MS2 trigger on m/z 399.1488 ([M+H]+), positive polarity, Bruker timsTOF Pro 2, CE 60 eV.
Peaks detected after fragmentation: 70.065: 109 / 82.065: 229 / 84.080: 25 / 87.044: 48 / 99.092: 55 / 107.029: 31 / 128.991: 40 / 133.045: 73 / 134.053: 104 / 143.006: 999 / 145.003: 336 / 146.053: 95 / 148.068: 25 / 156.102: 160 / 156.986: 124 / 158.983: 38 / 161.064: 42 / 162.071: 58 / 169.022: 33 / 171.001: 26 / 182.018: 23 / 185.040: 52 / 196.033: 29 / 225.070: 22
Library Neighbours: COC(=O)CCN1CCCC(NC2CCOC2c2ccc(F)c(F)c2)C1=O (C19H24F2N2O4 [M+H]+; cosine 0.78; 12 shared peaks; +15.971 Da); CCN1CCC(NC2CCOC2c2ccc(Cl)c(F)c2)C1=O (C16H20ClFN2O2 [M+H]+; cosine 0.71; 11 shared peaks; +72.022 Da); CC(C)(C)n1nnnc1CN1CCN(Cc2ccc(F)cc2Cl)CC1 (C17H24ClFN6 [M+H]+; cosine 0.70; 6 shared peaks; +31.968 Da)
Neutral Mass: 398.1409
Formula: C19H24ClFN2O4
Fragments: 156.986 C7H3ClFO+, 156.102 C8H14NO2+, 146.053 C10H7F+, 143.006 C7H5ClF+, 134.053 C9H7F+, 133.045 C9H6F+, 82.065 C5H8N+, 70.065 C4H8N+
Groups: ester, lactam, methoxy, secondary amine, benzene ring, aryl fluoride, aryl chloride
Smiles: COC(=O)CCN1CCCC(NC2CCOC2c2ccc(Cl)c(F)c2)C1=O
Name: rac-methyl 3-(3-{[(2R,3S)-2-(4-chloro-3-fluorophenyl)oxolan-3-yl]amino}-2-oxopiperidin-1-yl)propanoate
